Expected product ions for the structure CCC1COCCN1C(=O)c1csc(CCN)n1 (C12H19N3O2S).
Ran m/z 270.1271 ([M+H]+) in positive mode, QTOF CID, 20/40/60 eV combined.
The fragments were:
[98.007,219] = C4H4NS+
[125.018,93] = C5H5N2S+
[126.002,966] = C5H4NOS+
[127.033,244] = C5H7N2S+
[138.002,134] = C6H4NOS+
[155.028,681] = C6H7N2OS+
[169.044,257] = C7H9N2OS+
[173.038,43]
[187.055,76]
[198.070,52] = C8H12N3OS+
[241.101,1000] = C11H17N2O2S+
[270.128,714] = C12H20N3O2S+
